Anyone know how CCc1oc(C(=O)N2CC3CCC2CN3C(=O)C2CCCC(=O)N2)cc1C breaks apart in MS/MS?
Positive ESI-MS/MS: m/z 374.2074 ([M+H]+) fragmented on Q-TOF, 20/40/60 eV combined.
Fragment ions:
s [30-100%]	98.0602 [C5H8NO+] 137.0600 [C8H9O2+] 139.0868 [C7H11N2O+] 374.2076 [C20H28N3O4+]
m [5-30%]	249.1594 [C14H21N2O2+] 264.1347 [C13H18N3O3+]
w [0-5%]	70.0651 [C4H8N+] 96.0809 [C6H10N+]
